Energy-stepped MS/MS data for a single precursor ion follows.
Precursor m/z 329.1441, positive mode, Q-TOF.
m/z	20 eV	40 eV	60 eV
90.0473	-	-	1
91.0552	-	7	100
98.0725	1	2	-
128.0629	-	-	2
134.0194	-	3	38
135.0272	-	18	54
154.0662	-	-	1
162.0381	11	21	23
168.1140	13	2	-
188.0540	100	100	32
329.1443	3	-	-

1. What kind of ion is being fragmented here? [M+H]+
2. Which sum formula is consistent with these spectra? C17H20N4OS
3. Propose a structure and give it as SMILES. c1(-c2csc(C(C)NCc3noc(C(C)C)n3)n2)ccccc1
